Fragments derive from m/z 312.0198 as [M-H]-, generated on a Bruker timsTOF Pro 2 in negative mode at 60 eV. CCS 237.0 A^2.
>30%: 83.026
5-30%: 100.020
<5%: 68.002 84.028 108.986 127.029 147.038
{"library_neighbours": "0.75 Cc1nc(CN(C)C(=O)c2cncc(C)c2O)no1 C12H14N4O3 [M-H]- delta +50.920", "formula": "C12H9ClFN3O4", "precursor_ion": "C12H8ClFN3O4-", "smiles": "c1cc(Cl)c(F)cc1C(NC(=O)C(=O)O)c1noc(C)n1"}
